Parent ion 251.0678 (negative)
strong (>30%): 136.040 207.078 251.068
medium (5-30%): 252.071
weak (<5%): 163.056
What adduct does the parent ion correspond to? [M-H]-. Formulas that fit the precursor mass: C11H12N2O5 (+1.8 ppm), C9H9FN6O2 (-8.0 ppm), C11H12F4O2 (-9.0 ppm); 22 CHNOPSFCl formulas within 10 ppm. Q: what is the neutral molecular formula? C11H12N2O5. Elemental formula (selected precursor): C11H11N2O5-. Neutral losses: CO2 (carbon dioxide) to 207.078. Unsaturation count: 7. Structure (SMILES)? CC(NC(=O)c1ccc2c(n1)OCCO2)C(=O)O. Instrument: Bruker timsTOF Pro 2. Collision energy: 20 eV. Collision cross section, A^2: 166.9.
